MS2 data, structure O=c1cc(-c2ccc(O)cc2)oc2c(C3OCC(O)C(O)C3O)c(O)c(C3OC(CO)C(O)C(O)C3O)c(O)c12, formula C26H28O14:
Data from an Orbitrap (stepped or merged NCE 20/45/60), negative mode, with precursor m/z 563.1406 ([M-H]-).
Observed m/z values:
> 30 %: 297.075,353.064,383.075,563.139. 5–30 %: 117.034,283.060,295.060,296.067,323.054,325.070,337.070,365.065.
